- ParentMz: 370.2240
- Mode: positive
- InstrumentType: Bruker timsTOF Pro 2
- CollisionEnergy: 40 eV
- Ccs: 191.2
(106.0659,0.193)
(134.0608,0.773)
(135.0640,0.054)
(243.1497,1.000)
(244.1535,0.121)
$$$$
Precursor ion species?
[M+H]+
Which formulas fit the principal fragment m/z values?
243.1497 C15H19N2O+, 134.0608 C8H8NO+, 106.0659 C7H8N+
Identify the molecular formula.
C20H27N5O2
IHD?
10
Elucidated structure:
CC(C)n1c(C2C(C3CC3)CCN2Cc2ccc(C(N)=O)cc2)n[nH]c1=O
